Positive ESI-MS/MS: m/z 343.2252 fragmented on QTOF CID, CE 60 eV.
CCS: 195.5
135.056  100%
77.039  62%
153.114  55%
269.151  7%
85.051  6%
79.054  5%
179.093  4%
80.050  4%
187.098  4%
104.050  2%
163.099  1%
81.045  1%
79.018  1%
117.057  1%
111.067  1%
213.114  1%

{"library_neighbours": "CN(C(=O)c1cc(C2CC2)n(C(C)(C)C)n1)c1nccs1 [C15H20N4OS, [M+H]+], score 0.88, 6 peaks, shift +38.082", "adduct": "[M+H]+", "formula": "C18H26N6O", "smiles": "CC(C)(C)n1nc(C(=O)Nc2nnc(C3CCCC3)[nH]2)cc1C1CC1"}
